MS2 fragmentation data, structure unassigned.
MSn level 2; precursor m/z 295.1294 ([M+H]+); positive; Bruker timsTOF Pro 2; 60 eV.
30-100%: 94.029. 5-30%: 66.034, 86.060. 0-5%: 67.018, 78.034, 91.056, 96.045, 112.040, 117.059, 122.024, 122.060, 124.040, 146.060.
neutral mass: 294.1216
precursor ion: C14H19N2O5+
fragments: 146.060 C9H8NO+; 94.029 C5H4NO+; 86.060 C4H8NO+; 66.034 C4H4N+
formula: C14H18N2O5
rdbe: 7
groups: carboxylic acid; amide; pyridine; morpholine
smiles: c1(C(=O)N2CCOC(C(=O)O)C2)ncccc1OC(C)C
